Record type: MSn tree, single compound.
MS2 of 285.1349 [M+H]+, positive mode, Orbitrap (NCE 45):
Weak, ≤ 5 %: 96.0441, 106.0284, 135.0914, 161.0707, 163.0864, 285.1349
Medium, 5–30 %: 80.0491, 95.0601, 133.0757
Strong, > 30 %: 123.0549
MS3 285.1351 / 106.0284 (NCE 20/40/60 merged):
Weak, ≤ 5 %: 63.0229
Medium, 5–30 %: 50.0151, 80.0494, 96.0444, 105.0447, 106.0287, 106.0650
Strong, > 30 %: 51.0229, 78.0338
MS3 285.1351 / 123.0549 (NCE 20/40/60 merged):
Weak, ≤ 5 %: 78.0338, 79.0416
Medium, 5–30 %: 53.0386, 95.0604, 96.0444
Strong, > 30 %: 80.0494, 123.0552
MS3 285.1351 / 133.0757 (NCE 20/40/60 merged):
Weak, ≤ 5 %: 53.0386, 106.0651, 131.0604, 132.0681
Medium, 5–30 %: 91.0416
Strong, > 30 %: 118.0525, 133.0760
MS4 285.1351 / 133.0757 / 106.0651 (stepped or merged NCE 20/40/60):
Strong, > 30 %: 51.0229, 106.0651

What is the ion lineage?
C15H17N4O2+, minus C9H13N3O gives C6H4NO+
C15H17N4O2+, minus C9H10N2O gives C6H7N2O+
C15H17N4O2+, minus C7H8N2O2 gives C8H9N2+, minus CHN gives C7H8N+
Question: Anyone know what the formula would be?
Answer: C15H16N4O2
Question: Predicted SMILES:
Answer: O=C(NC1(c2ncccn2)CCOCC1)c1ccncc1
